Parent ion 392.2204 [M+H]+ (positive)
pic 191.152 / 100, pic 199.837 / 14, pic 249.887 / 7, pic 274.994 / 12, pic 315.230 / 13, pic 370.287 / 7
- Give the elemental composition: C21H25N7O
- Which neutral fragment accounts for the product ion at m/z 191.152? C9H7N5O
- Which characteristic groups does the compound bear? aniline nitrogen; urea; benzene ring; pyridine; piperazine
- Structure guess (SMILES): CCC1CN(c2ccccc2)CCN1C(=O)NCc1cccnc1-n1cncn1
- Which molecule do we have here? 2-ethyl-4-phenyl-N-{[2-(1H-1,2,4-triazol-1-yl)pyridin-3-yl]methyl}piperazine-1-carboxamide
- Instrument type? Bruker timsTOF Pro 2
- Collision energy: 40 eV
- Collision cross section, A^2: 184.1
